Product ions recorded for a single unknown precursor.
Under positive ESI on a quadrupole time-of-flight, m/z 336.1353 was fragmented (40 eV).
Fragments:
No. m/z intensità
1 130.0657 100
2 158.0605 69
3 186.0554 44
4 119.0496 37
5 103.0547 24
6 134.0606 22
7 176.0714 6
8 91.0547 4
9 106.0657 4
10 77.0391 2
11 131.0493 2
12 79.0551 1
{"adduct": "[M+H]+", "formula": "C19H17N3O3", "smiles": "Cc1ccc(-c2ocnc2C(=O)N(C)c2ccc(C(N)=O)cc2)cc1"}
